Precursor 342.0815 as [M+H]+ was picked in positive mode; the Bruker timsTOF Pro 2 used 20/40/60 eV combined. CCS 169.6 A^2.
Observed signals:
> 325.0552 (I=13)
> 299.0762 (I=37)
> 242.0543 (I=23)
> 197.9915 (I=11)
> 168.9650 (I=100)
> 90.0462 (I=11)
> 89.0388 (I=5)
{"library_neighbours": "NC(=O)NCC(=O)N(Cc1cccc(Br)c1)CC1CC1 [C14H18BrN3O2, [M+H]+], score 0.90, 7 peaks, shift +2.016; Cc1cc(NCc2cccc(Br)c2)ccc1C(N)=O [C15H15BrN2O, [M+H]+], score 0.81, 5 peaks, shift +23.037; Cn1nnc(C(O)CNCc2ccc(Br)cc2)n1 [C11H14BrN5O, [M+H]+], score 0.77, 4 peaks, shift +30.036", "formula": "C14H20BrN3O2", "name": "N-[(2-bromophenyl)methyl]-2-(carbamoylamino)-N-(2-methylpropyl)acetamide", "smiles": "CC(C)CN(Cc1ccccc1Br)C(=O)CNC(N)=O"}
